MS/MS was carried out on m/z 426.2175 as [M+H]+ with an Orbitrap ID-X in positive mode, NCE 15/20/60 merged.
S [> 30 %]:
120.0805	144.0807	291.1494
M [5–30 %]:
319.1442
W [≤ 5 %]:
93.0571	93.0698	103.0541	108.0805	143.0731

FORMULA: C27H27N3O2
RDBE: 16
GROUPS: amide; benzene ring; indole
SMILES: Cc1[nH]c2ccccc2c1CC(=O)NC(Cc1ccccc1)C(=O)N(C)c1ccccc1
NAME: pf74
